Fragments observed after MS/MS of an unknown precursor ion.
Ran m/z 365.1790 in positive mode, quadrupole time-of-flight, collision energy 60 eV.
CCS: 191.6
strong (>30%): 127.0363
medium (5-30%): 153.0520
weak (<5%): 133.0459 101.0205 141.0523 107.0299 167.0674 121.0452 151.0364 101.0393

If [M+H]+ is correct, the neutral compound is 365.1790 - 1.0073 = 364.1717 Da.
Entry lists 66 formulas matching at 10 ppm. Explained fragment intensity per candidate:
C11H22F2N10S -0.1 ppm, 100%
C15H23F3N4O3 -1.4 ppm, 100%
C18H22F2N4O2 +1.8 ppm, 100%
C11H19F3N10O +6.0 ppm, 100%
Coverage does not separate C18H22F2N4O2 from C11H22F2N10S; the formula is C18H22F2N4O2 (+1.8 ppm, RDBE 9).
Given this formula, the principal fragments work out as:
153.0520 C9H7F2+, loss of C9H16N4O2
127.0363 C7H5F2+, loss of C11H18N4O2
Each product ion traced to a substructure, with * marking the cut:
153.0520 *C(*)CCc1ccc(F)cc1F
127.0363 *Cc1ccc(F)cc1F
It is 4-[2-(2,4-difluorophenyl)ethyl]-N-[(5-methyl-1,2,4-oxadiazol-3-yl)methyl]piperidine-1-carboxamide, C18H22F2N4O2; SMILES string Cc1nc(CNC(=O)N2CCC(CCc3ccc(F)cc3F)CC2)no1.
